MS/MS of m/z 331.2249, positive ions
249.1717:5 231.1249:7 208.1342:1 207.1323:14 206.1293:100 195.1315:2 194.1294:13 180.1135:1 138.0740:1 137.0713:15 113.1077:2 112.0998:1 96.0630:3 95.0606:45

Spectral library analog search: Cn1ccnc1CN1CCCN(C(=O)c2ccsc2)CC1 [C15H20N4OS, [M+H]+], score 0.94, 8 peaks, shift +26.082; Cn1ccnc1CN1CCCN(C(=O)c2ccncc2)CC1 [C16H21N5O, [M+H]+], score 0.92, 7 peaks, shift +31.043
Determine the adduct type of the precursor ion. [M+H]+
Formula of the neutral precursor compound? C17H26N6O
Proposed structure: c1(CCC)cc(C(=O)N2CCCN(Cc3nccn3C)CC2)[nH]n1
Name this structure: 1-[(1-methyl-1H-imidazol-2-yl)methyl]-4-(3-propyl-1H-pyrazole-5-carbonyl)-1,4-diazepane
Instrument: Bruker timsTOF Pro 2
CE: 40 eV
Collision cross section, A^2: 182.6
